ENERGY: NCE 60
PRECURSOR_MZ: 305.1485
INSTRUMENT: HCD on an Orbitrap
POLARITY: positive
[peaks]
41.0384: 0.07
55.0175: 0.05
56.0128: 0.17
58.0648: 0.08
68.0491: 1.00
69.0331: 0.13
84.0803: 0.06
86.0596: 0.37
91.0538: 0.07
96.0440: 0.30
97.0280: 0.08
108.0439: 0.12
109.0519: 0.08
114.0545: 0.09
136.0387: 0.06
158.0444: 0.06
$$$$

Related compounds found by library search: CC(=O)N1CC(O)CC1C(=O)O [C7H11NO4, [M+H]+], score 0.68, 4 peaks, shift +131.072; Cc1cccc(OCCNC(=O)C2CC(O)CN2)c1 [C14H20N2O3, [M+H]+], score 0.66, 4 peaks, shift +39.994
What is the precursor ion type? [M+H]+
Based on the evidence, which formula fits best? C16H20N2O4
Functional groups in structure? lactone; urea; benzene ring; morpholine; pyrrolidine
Translate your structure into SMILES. CCCCOc1ccc(NC(=O)N2CC3CC2C(=O)O3)cc1
